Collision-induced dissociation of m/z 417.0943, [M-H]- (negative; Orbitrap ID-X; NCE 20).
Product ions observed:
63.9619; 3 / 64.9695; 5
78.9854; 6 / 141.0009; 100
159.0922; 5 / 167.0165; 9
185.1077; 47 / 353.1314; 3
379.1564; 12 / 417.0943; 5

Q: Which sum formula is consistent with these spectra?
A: C20H22N2O4S2
Q: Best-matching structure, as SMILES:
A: O=S1(=O)CC(NCCc2c[nH]c3ccccc23)C(S(=O)(=O)c2ccccc2)C1
